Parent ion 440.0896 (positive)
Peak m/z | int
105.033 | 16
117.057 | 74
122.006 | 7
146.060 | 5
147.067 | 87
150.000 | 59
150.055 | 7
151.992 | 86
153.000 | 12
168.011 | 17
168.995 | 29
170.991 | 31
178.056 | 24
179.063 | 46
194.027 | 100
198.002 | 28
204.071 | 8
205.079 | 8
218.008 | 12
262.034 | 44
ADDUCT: [M+H]+
CANDIDATE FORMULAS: C12H20ClF6NO7 (-2.1 ppm), C19H19F2N3O3S2 (-2.9 ppm), C17H18F4NO6P (+3.5 ppm); 139 CHNOPSFCl formulas within 5 ppm
FORMULA: C19H19F2N3O3S2
FRAGMENTS: 262.034 C10H10F2NO3S+, 198.002 C8H5FNO2S+, 194.027 C9H8NO2S+, 178.056 C9H10N2S+, 170.991 C7H4FO2S+, 150.000 C7H4NOS+, 147.067 C9H9NO+, 117.057 C8H7N+
DIAGNOSTIC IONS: 105.033 = benzoyl
SMILES: Cc1nn(CCNC(=O)c2ccccc2S(=O)(=O)C(F)F)c(C)c1-c1ccsc1
INSTRUMENT: Orbitrap ID-X
COLLISION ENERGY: NCE 60%
